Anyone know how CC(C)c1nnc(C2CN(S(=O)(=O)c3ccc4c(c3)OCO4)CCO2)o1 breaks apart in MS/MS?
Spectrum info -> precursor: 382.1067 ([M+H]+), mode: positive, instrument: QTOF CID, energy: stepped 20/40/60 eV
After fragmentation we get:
mz,intensity
65.039,4
84.045,2
107.014,2
113.072,7
121.029,75
137.024,23
139.088,5
166.098,6
168.996,5
180.114,4
184.991,30
196.109,2
382.108,100
CCS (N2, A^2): 185.2
